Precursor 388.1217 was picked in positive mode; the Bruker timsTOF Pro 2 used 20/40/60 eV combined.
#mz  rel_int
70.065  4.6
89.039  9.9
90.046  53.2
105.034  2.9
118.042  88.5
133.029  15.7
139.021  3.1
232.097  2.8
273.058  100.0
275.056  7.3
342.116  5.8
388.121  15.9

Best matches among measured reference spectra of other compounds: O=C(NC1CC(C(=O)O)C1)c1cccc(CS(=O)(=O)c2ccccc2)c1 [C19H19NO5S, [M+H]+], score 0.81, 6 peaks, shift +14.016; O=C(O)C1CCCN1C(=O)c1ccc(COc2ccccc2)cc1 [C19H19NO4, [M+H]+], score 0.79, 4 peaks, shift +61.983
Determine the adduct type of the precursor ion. [M+H]+
Determine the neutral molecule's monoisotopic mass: 387.1140
Formula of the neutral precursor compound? C20H21NO5S
Assigned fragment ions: 342.116 C19H20NO3S+; 273.058 C15H13O3S+; 118.042 C8H6O+; 90.046 C7H6+; 89.039 C7H5+
What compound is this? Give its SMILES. c1(CS(=O)(=O)c2ccc(C)cc2)ccc(C(=O)N2CCCC2C(=O)O)cc1
